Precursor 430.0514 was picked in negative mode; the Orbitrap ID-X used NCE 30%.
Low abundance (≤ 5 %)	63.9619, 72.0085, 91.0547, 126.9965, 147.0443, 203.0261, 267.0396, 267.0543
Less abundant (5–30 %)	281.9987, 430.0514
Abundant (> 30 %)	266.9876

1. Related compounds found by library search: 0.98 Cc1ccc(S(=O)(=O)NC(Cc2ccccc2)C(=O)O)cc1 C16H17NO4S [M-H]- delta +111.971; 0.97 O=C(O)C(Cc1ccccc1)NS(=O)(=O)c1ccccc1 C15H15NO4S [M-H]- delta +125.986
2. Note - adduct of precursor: [M-H]-
3. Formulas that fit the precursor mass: C14H21Cl2FN3O5P (+1.6 ppm), C21H18ClNO5S (-1.7 ppm), C15H17ClF3NO8 (-1.9 ppm), C17H11ClF5N5O (+3.4 ppm); 147 CHNOPSFCl formulas within 5 ppm
4. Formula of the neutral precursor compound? C21H18ClNO5S
5. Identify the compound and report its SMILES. O=C(O)C(Cc1ccccc1)NS(=O)(=O)c1ccc(Oc2ccccc2Cl)cc1
